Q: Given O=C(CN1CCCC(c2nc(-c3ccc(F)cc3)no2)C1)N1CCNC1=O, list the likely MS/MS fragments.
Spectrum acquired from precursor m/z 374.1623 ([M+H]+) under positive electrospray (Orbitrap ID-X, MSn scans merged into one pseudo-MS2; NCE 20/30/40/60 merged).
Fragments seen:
Dominant (>30%): 75.0228 [C6H3+], 113.0395, 123.0351, 124.0755 [C7H10NO+], 127.0500 [C5H7N2O2+], 149.0508 [C8H6FN2+], 210.1237 [C10H16N3O2+], 260.1193 [C14H15FN3O+]
Intermediate (5-30%): 56.0494 [C3H6N+], 69.0698 [C5H9+], 96.0806 [C6H10N+], 152.0705 [C8H10NO2+]
